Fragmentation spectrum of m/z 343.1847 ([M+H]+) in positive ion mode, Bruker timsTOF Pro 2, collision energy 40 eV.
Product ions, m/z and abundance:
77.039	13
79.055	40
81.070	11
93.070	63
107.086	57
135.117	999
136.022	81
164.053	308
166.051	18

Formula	C20H26N2OS
Smiles	O=C(CN1CCSc2ccccc21)NC12CC3CC(CC(C3)C1)C2
Name	N-(adamantan-1-yl)-2-(3,4-dihydro-2H-1,4-benzothiazin-4-yl)acetamide
